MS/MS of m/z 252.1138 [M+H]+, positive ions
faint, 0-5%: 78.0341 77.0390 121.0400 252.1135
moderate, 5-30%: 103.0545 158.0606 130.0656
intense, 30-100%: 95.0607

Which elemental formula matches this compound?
C15H13N3O
Calculated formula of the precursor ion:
C15H14N3O+
Diagnostic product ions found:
77.0390 = phenyl
What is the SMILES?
Cc1ccc2cc(C(=O)Nc3ccncc3)[nH]c2c1
Proper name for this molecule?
6-methyl-N-(pyridin-4-yl)-1H-indole-2-carboxamide
MS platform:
Bruker timsTOF Pro 2
Energy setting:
stepped 20/40/60 eV
Collision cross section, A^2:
164.5
